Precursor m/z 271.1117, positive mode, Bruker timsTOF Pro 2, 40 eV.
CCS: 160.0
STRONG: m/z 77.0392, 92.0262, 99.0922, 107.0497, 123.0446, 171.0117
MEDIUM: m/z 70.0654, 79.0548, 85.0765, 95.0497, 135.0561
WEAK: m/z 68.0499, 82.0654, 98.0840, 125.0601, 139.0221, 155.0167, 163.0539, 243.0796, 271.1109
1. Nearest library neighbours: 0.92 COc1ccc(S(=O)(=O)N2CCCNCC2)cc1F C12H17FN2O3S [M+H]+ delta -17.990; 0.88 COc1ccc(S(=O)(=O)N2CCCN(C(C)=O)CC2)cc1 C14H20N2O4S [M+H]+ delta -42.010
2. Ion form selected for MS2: [M+H]+
3. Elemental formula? C12H18N2O3S
4. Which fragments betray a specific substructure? 77.0392 = phenyl
5. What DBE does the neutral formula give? 5
6. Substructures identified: methoxy, secondary amine, sulfonamide, benzene ring
7. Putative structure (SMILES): COc1ccc(S(=O)(=O)N2CCCNCC2)cc1
